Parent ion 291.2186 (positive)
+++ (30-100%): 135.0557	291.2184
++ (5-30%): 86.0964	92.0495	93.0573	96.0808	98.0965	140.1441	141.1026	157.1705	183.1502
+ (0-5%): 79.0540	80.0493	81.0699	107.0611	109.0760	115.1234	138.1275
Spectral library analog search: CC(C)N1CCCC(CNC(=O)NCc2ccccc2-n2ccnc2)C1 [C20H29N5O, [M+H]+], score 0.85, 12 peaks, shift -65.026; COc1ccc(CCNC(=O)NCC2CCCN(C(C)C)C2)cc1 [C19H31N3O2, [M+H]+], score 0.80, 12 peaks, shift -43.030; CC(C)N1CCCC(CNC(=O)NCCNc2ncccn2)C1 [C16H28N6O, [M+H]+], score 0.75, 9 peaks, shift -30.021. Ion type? [M+H]+. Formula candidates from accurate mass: C16H26N4O (+2.3 ppm), C16H34S2 (+3.9 ppm), C15H31ClN2O (-4.0 ppm), C15H30O5 (+6.9 ppm), C9H23FN10 (+7.6 ppm); 8 CHNOPSFCl formulas within 10 ppm. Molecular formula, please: C16H26N4O. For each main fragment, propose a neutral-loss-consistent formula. 183.1502 C10H19N2O+, 157.1705 C9H21N2+, 141.1026 C7H13N2O+, 140.1441 C9H18N+, 135.0557 C7H7N2O+, 98.0965 C6H12N+, 96.0808 C6H10N+, 93.0573 C6H7N+. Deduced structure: CC(C)N1CCCC(CNC(=O)NCc2ccncc2)C1. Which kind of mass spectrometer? Bruker timsTOF Pro 2. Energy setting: 20/40/60 eV combined. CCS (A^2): 165.2.
